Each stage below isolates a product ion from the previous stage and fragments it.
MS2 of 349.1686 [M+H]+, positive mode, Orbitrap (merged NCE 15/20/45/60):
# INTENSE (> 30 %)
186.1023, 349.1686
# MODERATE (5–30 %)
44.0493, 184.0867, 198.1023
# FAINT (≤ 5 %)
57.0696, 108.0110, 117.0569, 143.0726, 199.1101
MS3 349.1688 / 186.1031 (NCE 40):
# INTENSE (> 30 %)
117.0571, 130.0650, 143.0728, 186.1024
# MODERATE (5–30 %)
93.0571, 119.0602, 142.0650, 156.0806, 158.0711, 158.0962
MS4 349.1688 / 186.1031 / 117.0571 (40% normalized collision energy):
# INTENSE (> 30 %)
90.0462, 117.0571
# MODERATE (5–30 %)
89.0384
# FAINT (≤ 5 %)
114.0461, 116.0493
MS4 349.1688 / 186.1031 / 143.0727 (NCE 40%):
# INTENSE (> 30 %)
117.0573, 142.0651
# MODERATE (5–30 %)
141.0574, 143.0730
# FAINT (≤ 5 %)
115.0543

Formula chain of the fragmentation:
C17H25N4O2S+, minus C6H13NO2S gives C11H12N3+, minus C3H5N2 gives C8H7N+
C17H25N4O2S+, minus C6H13NO2S gives C11H12N3+, minus CH3N2 gives C10H9N+
1. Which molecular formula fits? C17H24N4O2S
2. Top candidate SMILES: CCCCS(=O)(=O)NCCn1nc(-c2ccccn2)cc1C1CC1
